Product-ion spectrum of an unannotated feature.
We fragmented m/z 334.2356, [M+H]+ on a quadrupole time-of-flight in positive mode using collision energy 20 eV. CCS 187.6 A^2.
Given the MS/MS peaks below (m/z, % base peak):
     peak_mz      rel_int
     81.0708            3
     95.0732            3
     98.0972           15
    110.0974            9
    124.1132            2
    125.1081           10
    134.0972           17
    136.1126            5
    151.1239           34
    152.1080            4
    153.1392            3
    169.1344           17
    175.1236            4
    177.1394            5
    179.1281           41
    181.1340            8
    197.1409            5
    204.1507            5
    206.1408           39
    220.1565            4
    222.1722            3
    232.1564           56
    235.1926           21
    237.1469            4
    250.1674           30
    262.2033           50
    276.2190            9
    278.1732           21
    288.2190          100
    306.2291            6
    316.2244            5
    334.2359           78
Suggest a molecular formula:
C16H27N7O
Identify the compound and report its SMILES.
n1(C2CCCCC2NCc2cn(C(C)(C)C)nn2)cc(CO)nn1
